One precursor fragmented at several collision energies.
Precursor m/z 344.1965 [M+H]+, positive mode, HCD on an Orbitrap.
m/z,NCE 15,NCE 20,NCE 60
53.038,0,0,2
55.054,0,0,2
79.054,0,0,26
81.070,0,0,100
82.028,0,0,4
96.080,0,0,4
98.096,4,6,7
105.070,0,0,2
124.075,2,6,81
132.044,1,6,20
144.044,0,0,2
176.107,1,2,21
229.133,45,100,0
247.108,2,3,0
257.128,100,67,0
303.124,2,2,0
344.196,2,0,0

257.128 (C15H17N2O2+) is most intense at low collision energy but is overtaken by 81.070 (C6H9+) at high collision energy.
Question: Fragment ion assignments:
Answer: 257.128 C15H17N2O2+; 229.133 C14H17N2O+; 176.107 C11H14NO+; 132.044 C8H6NO+; 124.075 C7H10NO+; 81.070 C6H9+; 79.054 C6H7+
Question: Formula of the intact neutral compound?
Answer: C19H25N3O3
Question: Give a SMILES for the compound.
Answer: O=C(C(NC(=O)N1CCCC2CC21)c1ccccc1)N1CCOCC1
Question: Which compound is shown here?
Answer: N-[2-(morpholin-4-yl)-2-oxo-1-phenylethyl]-2-azabicyclo[4.1.0]heptane-2-carboxamide
